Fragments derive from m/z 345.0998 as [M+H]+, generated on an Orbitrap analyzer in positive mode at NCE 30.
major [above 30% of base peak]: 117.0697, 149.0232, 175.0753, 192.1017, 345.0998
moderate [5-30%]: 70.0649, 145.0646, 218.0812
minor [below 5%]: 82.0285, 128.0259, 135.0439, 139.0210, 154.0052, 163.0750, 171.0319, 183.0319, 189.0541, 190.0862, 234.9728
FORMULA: C18H17ClN2O3
SMILES: O=C(Nc1ccccc1Cl)N1CCC(c2ccc3c(c2)OCO3)C1
